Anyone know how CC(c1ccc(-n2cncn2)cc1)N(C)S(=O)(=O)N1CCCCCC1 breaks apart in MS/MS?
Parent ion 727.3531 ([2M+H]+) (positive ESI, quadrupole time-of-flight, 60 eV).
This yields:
{"mzs": [172.0887,173.0948,174.1023,174.1066,187.1002,364.1801],
 "intensities": [0.10,0.06,0.04,0.03,0.03,1.00]}
CCS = 269.2
